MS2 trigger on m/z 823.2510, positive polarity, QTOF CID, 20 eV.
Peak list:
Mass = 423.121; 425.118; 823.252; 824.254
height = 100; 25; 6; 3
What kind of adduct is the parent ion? [2M+Na]+. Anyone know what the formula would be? C20H21ClN4O3.
